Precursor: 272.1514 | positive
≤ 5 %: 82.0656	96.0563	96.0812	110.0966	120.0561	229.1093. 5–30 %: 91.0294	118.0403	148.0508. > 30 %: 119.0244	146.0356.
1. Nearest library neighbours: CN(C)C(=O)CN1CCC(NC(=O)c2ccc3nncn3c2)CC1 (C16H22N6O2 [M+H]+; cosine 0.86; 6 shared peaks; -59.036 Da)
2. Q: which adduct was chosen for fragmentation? [M+H]+
3. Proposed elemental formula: C14H17N5O
4. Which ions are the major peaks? 229.1093 C12H13N4O+, 148.0508 C7H6N3O+, 146.0356 C7H4N3O+, 120.0561 C6H6N3+, 118.0403 C6H4N3+
5. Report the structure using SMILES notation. CN1CC2(CCN(C(=O)c3ccc4nncn4c3)C2)C1
6. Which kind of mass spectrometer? Bruker timsTOF Pro 2
7. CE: 40 eV
8. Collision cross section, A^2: 175.5
